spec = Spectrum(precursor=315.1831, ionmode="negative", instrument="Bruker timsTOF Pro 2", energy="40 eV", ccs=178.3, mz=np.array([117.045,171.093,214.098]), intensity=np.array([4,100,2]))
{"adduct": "[M-H]-", "formula": "C17H24N4O2", "fragments": "171.093 C11H11N2-, 117.045 C7H5N2-", "name": "N-[1-(1H-1,3-benzodiazol-2-yl)-2-methylpropyl]-3-hydroxypiperidine-1-carboxamide", "smiles": "CC(C)C(NC(=O)N1CCCC(O)C1)c1nc2ccccc2[nH]1"}
